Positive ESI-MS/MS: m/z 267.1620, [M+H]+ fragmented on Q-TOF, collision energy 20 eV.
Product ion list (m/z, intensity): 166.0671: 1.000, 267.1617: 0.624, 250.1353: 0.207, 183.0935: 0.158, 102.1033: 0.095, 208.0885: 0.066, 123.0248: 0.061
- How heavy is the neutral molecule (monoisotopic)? 266.1543
- Write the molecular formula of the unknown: C13H19FN4O
- Detected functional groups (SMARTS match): amide; guanidine; benzene ring; aryl fluoride
- Report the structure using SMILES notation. C(CN=C(N)NCCC)NC(=O)c1ccc(F)cc1
